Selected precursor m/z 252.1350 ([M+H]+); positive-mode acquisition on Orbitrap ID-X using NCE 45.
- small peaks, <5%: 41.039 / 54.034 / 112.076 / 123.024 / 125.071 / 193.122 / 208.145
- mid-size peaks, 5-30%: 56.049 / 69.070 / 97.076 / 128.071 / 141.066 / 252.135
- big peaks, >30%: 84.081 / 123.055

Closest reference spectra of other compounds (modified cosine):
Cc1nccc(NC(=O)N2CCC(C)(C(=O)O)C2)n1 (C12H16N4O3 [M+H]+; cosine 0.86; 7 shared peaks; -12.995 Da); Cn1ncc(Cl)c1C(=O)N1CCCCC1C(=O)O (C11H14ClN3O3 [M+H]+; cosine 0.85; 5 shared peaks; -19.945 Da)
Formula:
C12H17N3O3
Best-matching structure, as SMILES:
Cc1cc(C(=O)N2CCCCC2C(=O)O)n(C)n1
